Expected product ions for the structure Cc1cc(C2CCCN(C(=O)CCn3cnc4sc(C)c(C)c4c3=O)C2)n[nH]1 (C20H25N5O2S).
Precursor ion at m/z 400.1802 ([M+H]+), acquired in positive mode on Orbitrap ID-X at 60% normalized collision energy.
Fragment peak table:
strong (>30%): 181.043 166.134
medium (5-30%): 55.018 149.107 97.076 220.145 164.118 178.134 70.065 95.060 137.107 112.112
weak (<5%): 202.134 135.092
